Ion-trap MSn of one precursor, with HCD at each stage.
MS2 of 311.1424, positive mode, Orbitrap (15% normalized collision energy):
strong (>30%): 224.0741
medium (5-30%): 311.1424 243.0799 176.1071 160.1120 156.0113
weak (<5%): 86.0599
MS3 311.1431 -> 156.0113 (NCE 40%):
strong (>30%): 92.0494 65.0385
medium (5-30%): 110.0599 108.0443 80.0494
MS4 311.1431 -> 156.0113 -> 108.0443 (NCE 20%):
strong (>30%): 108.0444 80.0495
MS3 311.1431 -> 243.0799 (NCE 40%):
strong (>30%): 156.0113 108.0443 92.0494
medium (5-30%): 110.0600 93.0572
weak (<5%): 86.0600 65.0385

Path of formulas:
C15H23N2O3S+ -(C9H17NO)-> C6H6NO2S+ -(OS)-> C6H6NO+
C15H23N2O3S+ -(C5H8)-> C10H15N2O3S+
1. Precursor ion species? [M+H]+
2. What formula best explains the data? C15H22N2O3S
3. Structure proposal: O=S(=O)(c1ccc(NC2CCCC2)cc1)N1CCOCC1
